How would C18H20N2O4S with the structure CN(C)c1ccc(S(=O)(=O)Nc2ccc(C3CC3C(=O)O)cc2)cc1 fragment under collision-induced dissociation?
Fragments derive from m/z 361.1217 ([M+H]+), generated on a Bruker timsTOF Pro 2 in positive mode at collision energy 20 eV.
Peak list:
120.082 48
121.089 64
136.076 28
158.061 20
160.077 9
184.043 100
186.039 7
279.149 6
297.161 5
343.111 80
361.122 87
